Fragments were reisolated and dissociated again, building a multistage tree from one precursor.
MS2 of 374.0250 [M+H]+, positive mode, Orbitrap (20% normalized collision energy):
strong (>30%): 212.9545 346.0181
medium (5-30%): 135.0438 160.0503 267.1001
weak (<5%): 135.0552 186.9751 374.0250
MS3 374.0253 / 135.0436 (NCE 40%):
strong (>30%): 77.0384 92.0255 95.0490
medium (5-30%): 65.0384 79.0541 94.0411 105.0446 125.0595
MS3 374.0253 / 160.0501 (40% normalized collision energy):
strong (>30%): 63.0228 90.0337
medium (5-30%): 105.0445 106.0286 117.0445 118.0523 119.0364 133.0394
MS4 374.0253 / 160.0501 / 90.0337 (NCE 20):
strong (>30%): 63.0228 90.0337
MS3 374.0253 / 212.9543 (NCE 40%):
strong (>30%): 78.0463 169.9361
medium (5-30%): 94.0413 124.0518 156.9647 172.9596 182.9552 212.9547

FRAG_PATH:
C15H13BrN5O2+, minus C7H6BrN5 gives C8H7O2+
C15H13BrN5O2+, minus C7H7N5 gives C8H6BrO2+
formula	C15H12BrN5O2
smiles	N(C(=O)c1cc(OC)ccc1Br)c1cccc(-c2nn[nH]n2)c1
name	2-bromo-5-methoxy-N-[3-(1H-1,2,3,4-tetrazol-5-yl)phenyl]benzamide
